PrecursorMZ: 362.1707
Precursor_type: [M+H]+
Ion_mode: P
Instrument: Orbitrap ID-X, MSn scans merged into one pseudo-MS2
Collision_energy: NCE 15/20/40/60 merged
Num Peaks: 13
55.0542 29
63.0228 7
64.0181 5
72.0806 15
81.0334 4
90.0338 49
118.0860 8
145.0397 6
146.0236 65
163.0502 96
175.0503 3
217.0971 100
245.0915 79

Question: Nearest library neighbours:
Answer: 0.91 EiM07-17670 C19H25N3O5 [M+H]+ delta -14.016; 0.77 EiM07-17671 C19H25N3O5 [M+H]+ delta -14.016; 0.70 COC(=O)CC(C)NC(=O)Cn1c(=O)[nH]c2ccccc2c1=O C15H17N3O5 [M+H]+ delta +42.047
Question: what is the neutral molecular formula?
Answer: C18H23N3O5
Question: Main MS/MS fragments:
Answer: 245.0915 C13H13N2O3+, 217.0971 C12H13N2O2+, 163.0502 C8H7N2O2+, 146.0236 C8H4NO2+, 118.0860 C5H12NO2+, 72.0806 C4H10N+, 63.0228 C5H3+, 55.0542 C4H7+
Question: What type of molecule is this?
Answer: Organic acids and derivatives > Carboxylic acids and derivatives
Question: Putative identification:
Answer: (S)-2-((S)-2-(2,4-dioxo-1,2-dihydroquinazolin-3(4H)-yl)-3-methylbutanamido)-3-methylbutanoic acid
Question: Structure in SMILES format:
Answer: CC(C)C(NC(=O)C(C(C)C)n1c(=O)[nH]c2ccccc2c1=O)C(=O)O
